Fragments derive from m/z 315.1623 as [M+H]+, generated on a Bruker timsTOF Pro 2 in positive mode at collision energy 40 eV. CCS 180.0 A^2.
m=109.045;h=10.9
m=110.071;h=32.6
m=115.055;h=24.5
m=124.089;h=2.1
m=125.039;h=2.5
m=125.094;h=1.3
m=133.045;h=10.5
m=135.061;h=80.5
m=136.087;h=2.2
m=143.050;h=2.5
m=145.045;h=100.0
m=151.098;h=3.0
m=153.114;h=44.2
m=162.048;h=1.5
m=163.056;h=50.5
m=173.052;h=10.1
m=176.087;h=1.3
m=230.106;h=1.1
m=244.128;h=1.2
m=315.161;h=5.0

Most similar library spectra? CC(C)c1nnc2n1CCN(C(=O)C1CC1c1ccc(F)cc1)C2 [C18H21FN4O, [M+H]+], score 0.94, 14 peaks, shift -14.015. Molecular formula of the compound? C17H19FN4O. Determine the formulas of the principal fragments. 163.056 C10H8FO+, 145.045 C10H6F+, 135.061 C9H8F+, 133.045 C9H6F+, 110.071 C5H8N3+, 109.045 C7H6F+. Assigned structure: CCc1nnc2n1CCN(C(=O)C1CC1c1ccc(F)cc1)C2.
